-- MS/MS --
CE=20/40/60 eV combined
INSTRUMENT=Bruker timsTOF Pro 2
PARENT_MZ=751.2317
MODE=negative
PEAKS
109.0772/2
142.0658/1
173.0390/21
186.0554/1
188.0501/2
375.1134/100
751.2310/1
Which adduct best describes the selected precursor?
[2M-H]-
Suggest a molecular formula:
C17H20N4O4S
Give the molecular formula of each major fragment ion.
375.1134 C17H19N4O4S-; 173.0390 C6H9N2O2S-
Compound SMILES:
Cc1nn(C)c(C)c1S(=O)(=O)NC(Cc1c[nH]c2ccccc12)C(=O)O
Putative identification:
3-(1H-indol-3-yl)-2-(1,3,5-trimethyl-1H-pyrazole-4-sulfonamido)propanoic acid
